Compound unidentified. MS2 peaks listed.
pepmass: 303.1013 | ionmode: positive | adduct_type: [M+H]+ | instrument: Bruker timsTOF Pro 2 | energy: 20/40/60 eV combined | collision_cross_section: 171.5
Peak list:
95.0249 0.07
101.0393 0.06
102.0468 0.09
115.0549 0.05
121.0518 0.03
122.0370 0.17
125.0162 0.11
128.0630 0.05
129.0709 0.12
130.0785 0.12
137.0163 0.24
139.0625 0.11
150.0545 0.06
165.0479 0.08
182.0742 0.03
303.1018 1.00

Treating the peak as [M+H]+ leaves a neutral of 303.1013 - 1.0073 = 302.0940 Da.
Formula: C15H15ClN4O, +1.9 ppm, RDBE 10 (one of 59 candidates at 10 ppm).
Reading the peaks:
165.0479 C10H10Cl+, loss of C5H6N4O
150.0545 C6H6N4O+, loss of C9H10Cl
137.0163 C8H6Cl+, loss of C7H10N4O
130.0785 C10H10+, loss of C5H6ClN4O
129.0709 C10H9+, loss of C5H7ClN4O
128.0630 C10H8+, loss of C5H8ClN4O
125.0162 C7H6Cl+, loss of C8H10N4O; chlorobenzyl
102.0468 C8H6+, loss of C7H10ClN4O
101.0393 C8H5+, loss of C7H11ClN4O
Conclusion: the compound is Nc1ncncc1C(=O)NCC1(c2ccc(Cl)cc2)CC1, formula C15H15ClN4O.
